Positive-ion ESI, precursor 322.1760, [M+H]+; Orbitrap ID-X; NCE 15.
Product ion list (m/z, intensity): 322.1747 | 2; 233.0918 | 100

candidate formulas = C16H23N3O4 (-0.4 ppm), C17H24FN3S (+3.8 ppm), C13H24FN3O5 (-4.0 ppm); 12 CHNOPSFCl formulas within 5 ppm
formula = C16H23N3O4
fragments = 233.0918 C12H13N2O3+
smiles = COc1cc(CNC(C)(C)CO)ccc1OCc1nc(C)no1
